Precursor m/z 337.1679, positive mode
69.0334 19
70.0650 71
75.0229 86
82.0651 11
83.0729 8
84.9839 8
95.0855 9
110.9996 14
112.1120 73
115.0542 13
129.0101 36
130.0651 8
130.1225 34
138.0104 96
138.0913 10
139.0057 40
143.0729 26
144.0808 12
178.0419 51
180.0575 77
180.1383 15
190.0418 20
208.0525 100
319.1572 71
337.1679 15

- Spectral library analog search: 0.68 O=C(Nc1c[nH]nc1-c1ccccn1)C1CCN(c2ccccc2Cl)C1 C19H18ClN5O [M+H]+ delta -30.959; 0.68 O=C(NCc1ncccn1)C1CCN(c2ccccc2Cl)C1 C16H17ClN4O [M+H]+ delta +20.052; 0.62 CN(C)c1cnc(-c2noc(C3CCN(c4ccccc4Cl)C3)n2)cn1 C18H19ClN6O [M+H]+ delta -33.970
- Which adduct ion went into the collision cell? [M+H]+
- Identify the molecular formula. C18H25ClN2O2
- Precursor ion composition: C18H26ClN2O2+
- Identify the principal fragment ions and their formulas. 319.1572 C18H24ClN2O+; 208.0525 C11H11ClNO+; 180.0575 C10H11ClN+; 178.0419 C10H9ClN+; 138.0104 C7H5ClN+; 112.1120 C7H14N+; 75.0229 C6H3+; 70.0650 C4H8N+
- Which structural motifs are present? amide; alcohol; aniline nitrogen; benzene ring; pyrrolidine; aryl chloride
- Connectivity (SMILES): CC(O)CC1CCCN1C(=O)C1CCN(c2ccccc2Cl)C1
- MS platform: Orbitrap ID-X, MSn scans merged into one pseudo-MS2
- CE: stepped or merged NCE 20/30/40/60
